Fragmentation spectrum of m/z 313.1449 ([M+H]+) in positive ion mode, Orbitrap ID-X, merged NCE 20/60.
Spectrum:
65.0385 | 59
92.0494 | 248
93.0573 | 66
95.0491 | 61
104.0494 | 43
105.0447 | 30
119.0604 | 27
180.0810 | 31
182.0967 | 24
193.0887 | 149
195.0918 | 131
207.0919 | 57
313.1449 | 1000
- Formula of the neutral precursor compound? C20H16N4
- Substructures: aniline nitrogen, guanidine, benzene ring
- Structure, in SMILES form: c1ccc(N2N=C3N(c4ccccc4)C2N3c2ccccc2)cc1
